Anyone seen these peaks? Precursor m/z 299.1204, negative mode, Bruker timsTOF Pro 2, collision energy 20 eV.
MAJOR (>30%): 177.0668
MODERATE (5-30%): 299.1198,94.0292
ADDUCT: [M-H]-
FORMULA: C17H17FN2O2
PRECURSOR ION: C17H16FN2O2-
RDBE: 10
SMILES: O=C(c1cccnc1O)N(CCc1cccc(F)c1)C1CC1
